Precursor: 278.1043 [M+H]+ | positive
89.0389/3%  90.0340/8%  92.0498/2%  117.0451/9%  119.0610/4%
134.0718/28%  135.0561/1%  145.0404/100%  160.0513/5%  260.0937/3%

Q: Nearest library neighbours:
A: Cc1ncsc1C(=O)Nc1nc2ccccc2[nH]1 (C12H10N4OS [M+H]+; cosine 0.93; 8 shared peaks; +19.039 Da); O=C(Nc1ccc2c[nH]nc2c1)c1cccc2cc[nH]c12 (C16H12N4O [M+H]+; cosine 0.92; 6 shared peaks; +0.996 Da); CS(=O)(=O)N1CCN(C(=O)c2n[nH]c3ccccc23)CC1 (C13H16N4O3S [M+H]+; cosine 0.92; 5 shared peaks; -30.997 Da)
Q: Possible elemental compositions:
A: C12H20FNOS2 (0.0 ppm), C15H11N5O (+2.4 ppm), C6H17ClFN5O4 (+6.2 ppm), C6H14F3N5O4 (-10.0 ppm); 24 CHNOPSFCl formulas within 10 ppm
Q: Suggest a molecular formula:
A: C15H11N5O
Q: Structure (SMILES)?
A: n1[nH]c2ccccc2c1C(=O)Nc1nc2ccccc2[nH]1
Q: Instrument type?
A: Bruker timsTOF Pro 2
Q: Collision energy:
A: 40 eV
Q: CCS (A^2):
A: 163.4
